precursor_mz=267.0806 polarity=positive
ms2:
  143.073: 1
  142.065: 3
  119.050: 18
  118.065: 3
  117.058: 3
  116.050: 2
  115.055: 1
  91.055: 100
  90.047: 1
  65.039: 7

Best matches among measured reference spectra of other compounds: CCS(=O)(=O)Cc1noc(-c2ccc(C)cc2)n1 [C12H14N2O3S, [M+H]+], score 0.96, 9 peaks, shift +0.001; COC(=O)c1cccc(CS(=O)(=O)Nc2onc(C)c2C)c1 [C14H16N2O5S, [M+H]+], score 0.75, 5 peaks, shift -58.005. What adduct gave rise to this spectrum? [M+H]+. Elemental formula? C12H14N2O3S. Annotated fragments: 91.055 C7H7+. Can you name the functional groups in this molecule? sulfone; benzene ring. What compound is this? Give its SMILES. CCS(=O)(=O)Cc1noc(-c2cccc(C)c2)n1. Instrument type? Bruker timsTOF Pro 2. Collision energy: 60 eV. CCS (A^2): 156.8.
